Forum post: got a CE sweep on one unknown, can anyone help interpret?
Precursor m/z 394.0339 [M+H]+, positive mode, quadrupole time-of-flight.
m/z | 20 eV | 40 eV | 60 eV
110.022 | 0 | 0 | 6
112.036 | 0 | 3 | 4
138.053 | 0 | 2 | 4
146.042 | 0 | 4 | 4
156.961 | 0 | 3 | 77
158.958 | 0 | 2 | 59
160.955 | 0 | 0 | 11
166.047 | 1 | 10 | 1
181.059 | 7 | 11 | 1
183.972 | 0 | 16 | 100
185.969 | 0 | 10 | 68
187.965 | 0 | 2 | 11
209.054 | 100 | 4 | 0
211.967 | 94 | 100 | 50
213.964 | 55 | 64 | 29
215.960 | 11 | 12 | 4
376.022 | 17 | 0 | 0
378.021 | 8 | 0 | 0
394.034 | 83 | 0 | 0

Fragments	376.022 C15H11Cl2F3N3O+
Formula	C15H12Cl2F3N3O2
Smiles	O=C(NC1CCN(CC(F)(F)F)C1=O)c1[nH]c2ccc(Cl)cc2c1Cl
